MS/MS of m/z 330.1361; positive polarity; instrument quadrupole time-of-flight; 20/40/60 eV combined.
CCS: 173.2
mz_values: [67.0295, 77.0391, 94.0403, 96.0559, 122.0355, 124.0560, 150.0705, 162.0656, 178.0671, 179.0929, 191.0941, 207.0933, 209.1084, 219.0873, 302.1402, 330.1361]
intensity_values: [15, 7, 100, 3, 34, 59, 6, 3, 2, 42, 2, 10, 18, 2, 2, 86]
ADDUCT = [M+H]+
FORMULA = C16H16FN5O2
GROUPS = amide; lactam; benzene ring; aryl fluoride
SMILES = CN(C(=O)c1nccnc1N)C1CCN(c2ccccc2F)C1=O
